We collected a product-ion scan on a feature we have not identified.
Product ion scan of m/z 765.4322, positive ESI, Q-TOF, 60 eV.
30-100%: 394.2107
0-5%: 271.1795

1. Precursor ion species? [2M+Na]+
2. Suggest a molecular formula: C21H29N3O3
3. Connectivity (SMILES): O=C(NCc1ccco1)N1CCN(C(=O)C23CC4CC(CC(C4)C2)C3)CC1
